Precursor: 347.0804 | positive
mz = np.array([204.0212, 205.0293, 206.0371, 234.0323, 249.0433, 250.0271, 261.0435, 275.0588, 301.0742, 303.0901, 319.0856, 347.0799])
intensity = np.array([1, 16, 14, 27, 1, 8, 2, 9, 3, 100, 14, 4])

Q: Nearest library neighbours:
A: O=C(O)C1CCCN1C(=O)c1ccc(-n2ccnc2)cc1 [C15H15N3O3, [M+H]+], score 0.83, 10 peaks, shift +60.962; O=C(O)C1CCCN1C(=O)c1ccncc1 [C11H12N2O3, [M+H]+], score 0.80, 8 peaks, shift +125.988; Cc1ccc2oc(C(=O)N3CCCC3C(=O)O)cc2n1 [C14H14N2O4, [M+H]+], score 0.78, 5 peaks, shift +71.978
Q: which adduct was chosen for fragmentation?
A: [M+H]+
Q: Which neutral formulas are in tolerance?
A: C17H15ClN2O4 (+3.1 ppm), C11H16ClN6O3P (+6.1 ppm), C10H20FN2O6PS (-9.4 ppm); 113 CHNOPSFCl formulas within 10 ppm
Q: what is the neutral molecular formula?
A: C17H15ClN2O4
Q: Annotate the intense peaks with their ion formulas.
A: 319.0856 C16H16ClN2O3+; 303.0901 C16H16ClN2O2+; 275.0588 C14H12ClN2O2+; 234.0323 C12H9ClNO2+; 206.0371 C11H9ClNO+
Q: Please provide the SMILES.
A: O=C(O)C1CCCN1C(=O)c1ccc(Oc2ccncc2)c(Cl)c1
Q: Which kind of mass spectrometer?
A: Bruker timsTOF Pro 2
Q: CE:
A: 40 eV
Q: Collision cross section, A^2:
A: 184.9
